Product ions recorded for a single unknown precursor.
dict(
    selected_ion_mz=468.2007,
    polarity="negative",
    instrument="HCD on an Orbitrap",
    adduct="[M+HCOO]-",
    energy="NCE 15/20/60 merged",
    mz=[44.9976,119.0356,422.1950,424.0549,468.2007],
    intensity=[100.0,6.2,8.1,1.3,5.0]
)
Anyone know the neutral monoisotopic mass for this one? 423.2019. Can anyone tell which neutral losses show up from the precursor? CH2O2 (formic acid from the adduct) to 422.1950. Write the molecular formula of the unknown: C21H25N7O3. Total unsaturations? 13. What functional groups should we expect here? methoxy; aniline nitrogen; urea; benzene ring; pyrrolidine. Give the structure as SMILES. COc1ccc(CNC(=O)N2CC3CN(c4ccc5nncn5n4)CC3C2)cc1OC.
